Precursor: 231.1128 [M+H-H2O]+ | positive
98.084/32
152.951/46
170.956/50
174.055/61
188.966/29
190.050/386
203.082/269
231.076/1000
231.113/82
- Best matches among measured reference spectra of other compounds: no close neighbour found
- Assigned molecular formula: C13H16N2O3
- Which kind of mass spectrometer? Orbitrap ID-X
- Energy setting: NCE 20
